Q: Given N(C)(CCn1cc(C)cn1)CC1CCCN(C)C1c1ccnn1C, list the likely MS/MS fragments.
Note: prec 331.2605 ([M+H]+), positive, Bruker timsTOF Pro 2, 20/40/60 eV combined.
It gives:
<mz_array>70.066 109.077 110.097 152.119 192.150 331.261</mz_array>
<intensity_array>0.13 0.02 0.03 1.00 0.11 0.39</intensity_array>
Ion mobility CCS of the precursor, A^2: 177.0
